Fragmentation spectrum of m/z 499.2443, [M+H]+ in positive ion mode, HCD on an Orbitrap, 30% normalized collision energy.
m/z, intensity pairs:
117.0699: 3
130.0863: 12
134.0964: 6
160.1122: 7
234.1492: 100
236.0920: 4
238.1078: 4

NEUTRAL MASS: 498.2366
PRECURSOR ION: C27H35N2O7+
FRAGMENTS: 238.1078 C12H16NO4+; 236.0920 C12H14NO4+; 234.1492 C14H20NO2+; 160.1122 C11H14N+; 134.0964 C9H12N+; 130.0863 C6H12NO2+
FORMULA: C27H34N2O7
RDBE: 12
CLASS: Organic acids and derivatives > Carboxylic acids and derivatives > Amino acids, peptides, and analogues
GROUPS: carboxylic acid, ester, amide, methoxy, secondary amine, benzene ring
SMILES: CCOC(=O)C(CCc1ccccc1)NC(C)C(=O)N1Cc2cc(OC)c(OC)cc2CC1C(=O)O
NAME: Moexipril
